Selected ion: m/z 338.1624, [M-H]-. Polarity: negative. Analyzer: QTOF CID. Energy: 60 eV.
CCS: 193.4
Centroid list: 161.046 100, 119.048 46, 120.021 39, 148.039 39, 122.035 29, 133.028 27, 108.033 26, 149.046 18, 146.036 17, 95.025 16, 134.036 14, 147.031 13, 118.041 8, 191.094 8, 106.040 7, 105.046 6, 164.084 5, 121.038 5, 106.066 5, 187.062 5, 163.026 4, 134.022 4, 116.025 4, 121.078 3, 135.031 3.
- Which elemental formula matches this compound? C18H21N5O2
- Putative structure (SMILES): CCCN(CC(=O)Nc1ccccc1C)c1ncnc2onc(C)c12
- What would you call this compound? 2-({3-methyl-[1,2]oxazolo[5,4-d]pyrimidin-4-yl}(propyl)amino)-N-(2-methylphenyl)acetamide
